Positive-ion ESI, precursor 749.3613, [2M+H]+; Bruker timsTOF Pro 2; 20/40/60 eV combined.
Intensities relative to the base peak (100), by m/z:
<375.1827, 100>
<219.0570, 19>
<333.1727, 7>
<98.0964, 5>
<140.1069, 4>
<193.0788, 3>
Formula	C19H23FN4O3
Fragments	375.1827 C19H24FN4O3+, 333.1727 C17H22FN4O2+, 140.1069 C8H14NO+, 98.0964 C6H12N+
Smiles	CC(=O)N1CCC(CNC(=O)c2nn(-c3ccc(F)cc3C)cc2O)CC1
